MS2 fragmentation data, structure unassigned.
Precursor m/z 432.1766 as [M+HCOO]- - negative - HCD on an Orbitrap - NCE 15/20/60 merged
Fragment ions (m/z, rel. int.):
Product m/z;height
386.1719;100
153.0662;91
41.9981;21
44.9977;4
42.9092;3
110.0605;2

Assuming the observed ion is [M+HCOO]-, M is 432.1766 - 44.9982 = 387.1784 Da.
Of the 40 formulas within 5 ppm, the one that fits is C20H25N3O5 (-2.6 ppm, RDBE 10).
Proposed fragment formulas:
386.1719 C20H24N3O5-, loss of formic acid from the adduct (CH2O2)
153.0662 C7H9N2O2-, loss of C14H17NO5
41.9981 CNO-, loss of C20H26N2O6; cyanate
Portions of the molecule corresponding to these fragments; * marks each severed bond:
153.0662 *N1C(=O)NC2(CCCC2)C1=O
Structure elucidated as O=C(CCN1C(=O)NC2(CCCC2)C1=O)NCCc1ccc2c(c1)OCCO2; its formula is C20H25N3O5.
